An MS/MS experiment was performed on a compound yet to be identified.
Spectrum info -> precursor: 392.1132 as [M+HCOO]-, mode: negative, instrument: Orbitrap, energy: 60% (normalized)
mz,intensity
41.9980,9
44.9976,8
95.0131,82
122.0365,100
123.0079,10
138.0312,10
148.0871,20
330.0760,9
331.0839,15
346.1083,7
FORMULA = C21H17NO4
SMILES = COc1cc(OC)cc(C(=O)Nc2ccc3c(c2)oc2ccccc23)c1
